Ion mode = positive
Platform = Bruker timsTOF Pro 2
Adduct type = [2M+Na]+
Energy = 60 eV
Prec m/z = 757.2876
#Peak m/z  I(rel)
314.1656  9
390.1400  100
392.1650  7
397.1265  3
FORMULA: C18H20F3N3O2
FRAGMENTS: 390.1400 C18H20F3N3NaO2+
